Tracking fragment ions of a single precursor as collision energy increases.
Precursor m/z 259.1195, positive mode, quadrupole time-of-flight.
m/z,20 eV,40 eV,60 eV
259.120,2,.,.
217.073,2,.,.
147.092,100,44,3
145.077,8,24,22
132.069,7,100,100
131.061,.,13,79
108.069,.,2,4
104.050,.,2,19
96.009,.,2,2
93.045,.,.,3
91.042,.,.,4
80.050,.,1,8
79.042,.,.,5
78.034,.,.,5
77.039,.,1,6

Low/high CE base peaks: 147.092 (C9H11N2+) / 132.069 (C8H8N2+).
- What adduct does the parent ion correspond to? [M+H]+
- Identify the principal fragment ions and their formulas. 147.092 C9H11N2+, 145.077 C9H9N2+, 132.069 C8H8N2+, 131.061 C8H7N2+, 104.050 C7H6N+
- Molecular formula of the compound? C13H14N4O2
- Structure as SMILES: Cc1ccnc(C(NC(=O)c2ccon2)C2CC2)n1
